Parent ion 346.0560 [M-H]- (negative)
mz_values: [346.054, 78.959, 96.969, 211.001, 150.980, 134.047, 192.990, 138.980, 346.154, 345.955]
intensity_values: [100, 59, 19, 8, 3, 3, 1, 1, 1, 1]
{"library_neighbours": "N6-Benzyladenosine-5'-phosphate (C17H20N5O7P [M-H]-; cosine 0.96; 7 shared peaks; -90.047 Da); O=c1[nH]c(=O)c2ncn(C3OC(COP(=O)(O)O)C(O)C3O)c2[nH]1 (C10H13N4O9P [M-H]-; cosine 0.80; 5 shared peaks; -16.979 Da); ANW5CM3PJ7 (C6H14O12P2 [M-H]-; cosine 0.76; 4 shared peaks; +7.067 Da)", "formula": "C10H14N5O7P", "rdbe": "7", "np_class": "Carbohydrates > Nucleosides > Purine nucleos(t)ides", "smiles": "Nc1ncnc2c1ncn2C1OC(COP(=O)(O)O)C(O)C1O", "name": "5'-adenylic acid", "reported_from": "Homo sapiens, Caenorhabditis elegans and others", "instrument": "Orbitrap ID-X", "collision_energy": "NCE 20%"}
